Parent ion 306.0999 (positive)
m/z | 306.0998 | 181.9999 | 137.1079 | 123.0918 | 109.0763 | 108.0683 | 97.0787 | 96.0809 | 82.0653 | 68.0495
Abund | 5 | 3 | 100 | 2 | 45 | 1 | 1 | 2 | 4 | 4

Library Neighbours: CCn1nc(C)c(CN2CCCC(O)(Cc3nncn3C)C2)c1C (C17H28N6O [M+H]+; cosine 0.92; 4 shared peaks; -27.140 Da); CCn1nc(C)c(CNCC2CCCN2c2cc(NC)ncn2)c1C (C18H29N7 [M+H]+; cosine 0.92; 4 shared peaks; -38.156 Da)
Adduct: [M+H]+
Candidate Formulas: C9H17F2NO8 (+1.3 ppm), C11H14F3N5S (+1.4 ppm), C9H20FNO7S (-6.0 ppm), C7H14F3N5O5 (-6.8 ppm), C13H21ClNO3P (-7.0 ppm); 47 CHNOPSFCl formulas within 10 ppm
Formula: C11H14F3N5S
Smiles: CCn1nc(C)c(CNc2nnc(C(F)(F)F)s2)c1C
Instrument: Bruker timsTOF Pro 2
Collision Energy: 20/40/60 eV combined
Ccs: 166.1
